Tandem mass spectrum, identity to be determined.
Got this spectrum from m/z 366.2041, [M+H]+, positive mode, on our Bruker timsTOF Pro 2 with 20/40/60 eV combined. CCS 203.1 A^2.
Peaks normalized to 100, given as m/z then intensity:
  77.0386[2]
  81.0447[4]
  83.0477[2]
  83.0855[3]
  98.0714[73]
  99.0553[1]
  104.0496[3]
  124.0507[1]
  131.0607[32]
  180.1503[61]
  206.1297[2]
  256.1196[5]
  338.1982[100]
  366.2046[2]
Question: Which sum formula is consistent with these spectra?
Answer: C19H23N7O
Question: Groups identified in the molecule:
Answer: amide; benzene ring; pyrazole
Question: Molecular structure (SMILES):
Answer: Cn1nc(C2CCCCC2)cc1NC(=O)Cc1ccc(-n2cnnn2)cc1
